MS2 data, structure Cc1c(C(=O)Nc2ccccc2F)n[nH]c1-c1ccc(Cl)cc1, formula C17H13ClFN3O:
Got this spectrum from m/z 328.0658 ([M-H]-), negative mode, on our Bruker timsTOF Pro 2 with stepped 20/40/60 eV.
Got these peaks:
117.045:28 143.061:127[C9H7N2-] 171.056:133[C10H7N2O-] 216.033:59[C11H7ClN3-] 308.060:999[C17H11ClN3O-] 328.065:69[C17H12ClFN3O-]
